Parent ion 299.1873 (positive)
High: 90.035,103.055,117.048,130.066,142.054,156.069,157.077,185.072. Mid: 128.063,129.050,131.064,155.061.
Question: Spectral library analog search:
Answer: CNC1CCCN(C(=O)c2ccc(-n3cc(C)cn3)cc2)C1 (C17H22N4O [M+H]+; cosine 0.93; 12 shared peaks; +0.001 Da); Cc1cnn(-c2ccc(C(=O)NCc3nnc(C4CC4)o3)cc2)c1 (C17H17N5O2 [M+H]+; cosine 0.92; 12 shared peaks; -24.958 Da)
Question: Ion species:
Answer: [M+H]+
Question: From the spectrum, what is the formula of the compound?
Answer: C17H22N4O
Question: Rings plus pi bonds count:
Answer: 9
Question: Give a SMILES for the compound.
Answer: Cc1cnn(-c2ccc(C(=O)N3CCC(N)CC3C)cc2)c1
Question: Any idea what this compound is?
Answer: 2-methyl-1-[4-(4-methyl-1H-pyrazol-1-yl)benzoyl]piperidin-4-amine
Question: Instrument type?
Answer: Bruker timsTOF Pro 2
Question: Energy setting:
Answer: 60 eV
Question: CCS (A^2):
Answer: 176.9
